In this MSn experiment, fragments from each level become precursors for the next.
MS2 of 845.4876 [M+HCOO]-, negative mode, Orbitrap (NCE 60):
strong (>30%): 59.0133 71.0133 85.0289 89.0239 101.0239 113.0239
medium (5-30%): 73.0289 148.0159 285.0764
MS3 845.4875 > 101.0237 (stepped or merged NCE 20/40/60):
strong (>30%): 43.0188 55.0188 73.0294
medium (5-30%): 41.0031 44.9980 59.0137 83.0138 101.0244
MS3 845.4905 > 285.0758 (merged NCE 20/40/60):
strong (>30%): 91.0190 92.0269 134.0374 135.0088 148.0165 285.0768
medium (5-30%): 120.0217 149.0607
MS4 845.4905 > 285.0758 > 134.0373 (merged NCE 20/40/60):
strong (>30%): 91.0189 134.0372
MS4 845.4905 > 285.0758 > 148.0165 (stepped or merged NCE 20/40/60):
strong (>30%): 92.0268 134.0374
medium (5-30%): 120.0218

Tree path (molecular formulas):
C43H73O16- -(C39H68O13)-> C4H5O3-
Which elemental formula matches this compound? C42H72O14
Structure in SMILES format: C1(OC(CCC(C)C2CCC3(C)C4CC=C5C(CCC(O)C5(C)C)C4(C)C(O)CC23C)C(C)(C)O)OC(COC2OC(CO)C(O)C(O)C2O)C(O)C(O)C1O
Putative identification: Mogroside IIA1
